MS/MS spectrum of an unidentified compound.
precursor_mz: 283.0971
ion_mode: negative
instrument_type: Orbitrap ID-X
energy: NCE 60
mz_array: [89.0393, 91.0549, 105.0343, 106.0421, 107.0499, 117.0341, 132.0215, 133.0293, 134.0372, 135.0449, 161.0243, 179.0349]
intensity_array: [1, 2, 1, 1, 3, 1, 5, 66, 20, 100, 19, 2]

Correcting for [M-H]-, the parent compound comes out at 283.0971 + 1.0073 = 284.1044 Da.
Candidate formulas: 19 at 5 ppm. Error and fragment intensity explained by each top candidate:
C7H14F2N6O4 -0.3 ppm, 99%
C12H17ClN4O2 +1.3 ppm, 91%
C17H16O4 -1.7 ppm, 100%
C11H17N4O3P +1.9 ppm, 99%
C10H13FN6O3 +3.7 ppm, 99%
Formula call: C17H16O4 | -1.7 ppm | RDBE 10
Main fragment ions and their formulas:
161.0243 C9H5O3-, loss of C8H10O
135.0449 C8H7O2-, loss of C9H8O2
134.0372 C8H6O2-, loss of C9H9O2
133.0293 C8H5O2-, loss of C9H10O2
132.0215 C8H4O2-, loss of C9H11O2
107.0499 C7H7O-, loss of C10H8O3
Q: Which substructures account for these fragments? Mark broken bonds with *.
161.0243 *C(=O)C=Cc1ccc(O)c(O)c1
135.0449 *C=Cc1ccc(O)c(O)c1
134.0372 *C=Cc1ccc(O)c(O)c1
133.0293 *C=Cc1ccc(O)c(O)c1
Natural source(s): Populus violascens, Populus szechuanica and others
It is Caffeic acid phenethyl ester, C17H16O4; SMILES string O=C(C=Cc1ccc(O)c(O)c1)OCCc1ccccc1.
